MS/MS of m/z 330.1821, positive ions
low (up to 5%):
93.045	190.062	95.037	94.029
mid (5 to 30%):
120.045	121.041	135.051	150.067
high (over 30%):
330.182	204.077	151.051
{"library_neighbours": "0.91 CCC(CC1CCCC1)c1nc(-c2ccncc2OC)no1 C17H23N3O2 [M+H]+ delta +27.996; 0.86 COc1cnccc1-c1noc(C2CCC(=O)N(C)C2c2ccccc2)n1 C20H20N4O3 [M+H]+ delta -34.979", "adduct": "[M+H]+", "candidate_formulas": "C18H23N3O3 (+2.7 ppm), C13H29FNO5P (-5.8 ppm), C13H23F4N3O2 (+6.6 ppm); 35 CHNOPSFCl formulas within 10 ppm", "formula": "C18H23N3O3", "fragments": "204.077 C10H10N3O2+, 151.051 C7H7N2O2+, 121.041 C6H5N2O+", "smiles": "COc1cnccc1-c1noc(C2CC(O)(C3CCCCC3)C2)n1", "name": "1-cyclohexyl-3-[3-(3-methoxypyridin-4-yl)-1,2,4-oxadiazol-5-yl]cyclobutan-1-ol", "instrument": "Bruker timsTOF Pro 2", "collision_energy": "20/40/60 eV combined", "ccs": "192.3"}
